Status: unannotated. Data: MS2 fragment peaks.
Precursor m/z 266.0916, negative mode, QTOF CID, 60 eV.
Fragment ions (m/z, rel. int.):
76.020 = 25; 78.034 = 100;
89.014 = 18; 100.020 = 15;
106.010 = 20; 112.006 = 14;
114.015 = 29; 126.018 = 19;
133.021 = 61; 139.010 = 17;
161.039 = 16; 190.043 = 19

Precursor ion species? [M-H]-
Which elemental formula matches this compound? C13H12F3N3
Best-matching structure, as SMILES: CC(Nc1ccc(C(F)(F)F)cn1)c1ccncc1
